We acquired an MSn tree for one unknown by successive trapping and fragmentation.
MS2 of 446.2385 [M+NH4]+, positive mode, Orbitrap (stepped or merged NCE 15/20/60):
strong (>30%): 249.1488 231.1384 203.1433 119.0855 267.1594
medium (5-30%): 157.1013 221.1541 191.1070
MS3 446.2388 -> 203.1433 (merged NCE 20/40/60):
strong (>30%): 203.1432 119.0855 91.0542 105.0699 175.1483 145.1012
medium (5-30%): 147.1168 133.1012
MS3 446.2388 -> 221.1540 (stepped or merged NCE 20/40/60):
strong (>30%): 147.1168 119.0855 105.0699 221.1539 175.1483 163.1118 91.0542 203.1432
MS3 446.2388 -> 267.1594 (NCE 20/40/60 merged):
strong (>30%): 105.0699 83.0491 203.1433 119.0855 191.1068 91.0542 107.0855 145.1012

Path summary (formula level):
C21H36NO9+ -(C7H17NO8)-> C14H19O+
C21H36NO9+ -(C7H15NO7)-> C14H21O2+
C21H36NO9+ -(C6H13NO5)-> C15H23O4+
Based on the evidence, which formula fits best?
C21H32O9
Structural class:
Prenol lipids / Terpene glycosides
Proposed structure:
C=CC1(C)CC(O)C2C(C)C(=O)OC2C1C(C)=COC1OC(CO)C(O)C(O)C1O
